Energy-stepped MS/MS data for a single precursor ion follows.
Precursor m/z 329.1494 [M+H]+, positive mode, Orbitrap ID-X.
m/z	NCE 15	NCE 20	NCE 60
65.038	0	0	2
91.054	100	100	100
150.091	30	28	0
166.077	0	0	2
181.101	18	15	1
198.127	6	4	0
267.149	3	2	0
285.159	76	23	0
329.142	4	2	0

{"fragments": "285.159 C17H21N2O2+; 150.091 C9H12NO+; 91.054 C7H7+", "formula": "C18H20N2O4", "smiles": "O=C(NC(CO)C(=O)NCc1ccccc1)OCc1ccccc1"}
